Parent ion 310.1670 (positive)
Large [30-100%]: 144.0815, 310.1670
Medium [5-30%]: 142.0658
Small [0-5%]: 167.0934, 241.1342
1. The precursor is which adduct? [M+H]+
2. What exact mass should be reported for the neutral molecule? 309.1590
3. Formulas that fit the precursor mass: C17H19N5O (+2.5 ppm), C12H19F4N5 (+6.7 ppm), C14H23N5OS (-8.4 ppm); 21 CHNOPSFCl formulas within 10 ppm
4. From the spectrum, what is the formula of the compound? C17H19N5O
5. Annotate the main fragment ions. 144.0815 C10H10N+, 142.0658 C10H8N+
6. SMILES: c1ccc2ncc(CN3CCOC(Cn4ccnn4)C3)cc2c1
7. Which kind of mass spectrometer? Bruker timsTOF Pro 2
8. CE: 20 eV
9. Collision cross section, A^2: 165.8
